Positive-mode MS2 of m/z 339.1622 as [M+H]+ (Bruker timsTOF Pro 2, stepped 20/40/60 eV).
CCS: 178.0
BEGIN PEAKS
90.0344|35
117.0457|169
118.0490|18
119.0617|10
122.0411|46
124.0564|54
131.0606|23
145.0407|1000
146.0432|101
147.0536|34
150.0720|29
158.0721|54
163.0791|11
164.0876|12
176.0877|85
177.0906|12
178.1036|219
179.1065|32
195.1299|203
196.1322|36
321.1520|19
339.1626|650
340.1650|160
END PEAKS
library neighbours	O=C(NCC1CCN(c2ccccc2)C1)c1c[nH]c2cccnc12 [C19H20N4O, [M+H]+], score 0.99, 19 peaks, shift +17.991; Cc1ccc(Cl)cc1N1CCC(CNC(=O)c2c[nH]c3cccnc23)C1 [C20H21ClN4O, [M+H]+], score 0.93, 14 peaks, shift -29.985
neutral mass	338.1543
candidate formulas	C16H28F2OS2 (-0.1 ppm), C19H19FN4O (+1.9 ppm), C12H27N4O3PS (+2.3 ppm), C15H25ClF2N2O2 (-6.9 ppm), C16H29ClFO2P (-8.4 ppm); 49 CHNOPSFCl formulas within 10 ppm
formula	C19H19FN4O
fragments	195.1299 C11H16FN2+, 178.1036 C11H13FN+, 176.0877 C11H11FN+, 145.0407 C8H5N2O+, 124.0564 C7H7FN+
smiles	O=C(NCC1CCN(c2ccccc2F)C1)c1c[nH]c2cccnc12
name	N-{[1-(2-fluorophenyl)pyrrolidin-3-yl]methyl}-1H-pyrrolo[3,2-b]pyridine-3-carboxamide
